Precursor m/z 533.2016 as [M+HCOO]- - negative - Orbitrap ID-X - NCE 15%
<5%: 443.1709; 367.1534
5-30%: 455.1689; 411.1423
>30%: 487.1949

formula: C26H32O9
precursor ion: C27H33O11-
class: Lipids and lipid-like molecules > Steroids and steroid derivatives > Steroid lactones
smiles: C=C1CC2C3(C)C(=C(O)C(=O)C2(C)C2(C(=O)OC)C(=O)C(C)OC(=O)C12C)C(C)(C)C(=O)CC3O
